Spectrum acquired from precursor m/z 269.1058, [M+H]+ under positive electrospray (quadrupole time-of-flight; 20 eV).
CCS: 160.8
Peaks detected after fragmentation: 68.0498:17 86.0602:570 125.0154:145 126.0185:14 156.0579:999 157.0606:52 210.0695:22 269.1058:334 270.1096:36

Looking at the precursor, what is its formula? C13H18ClN2O2+
Key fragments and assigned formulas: 156.0579 C8H11ClN+; 125.0154 C7H6Cl+; 86.0602 C4H8NO+
What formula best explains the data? C13H17ClN2O2
Groups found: amide; alcohol; secondary amine; benzene ring; pyrrolidine; aryl chloride
Suggested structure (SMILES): C1(O)CNC(C(=O)N(C)Cc2ccccc2Cl)C1
Which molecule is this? N-[(2-chlorophenyl)methyl]-4-hydroxy-N-methylpyrrolidine-2-carboxamide
